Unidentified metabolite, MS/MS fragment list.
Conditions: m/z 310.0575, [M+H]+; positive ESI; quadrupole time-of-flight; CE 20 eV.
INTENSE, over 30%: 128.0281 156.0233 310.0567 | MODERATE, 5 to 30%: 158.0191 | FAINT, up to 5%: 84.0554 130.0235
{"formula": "C12H9F2N5OS", "groups": "thioether, benzene ring, aryl fluoride", "smiles": "Cn1ncnc1SCc1nc(-c2ccc(F)c(F)c2)no1"}
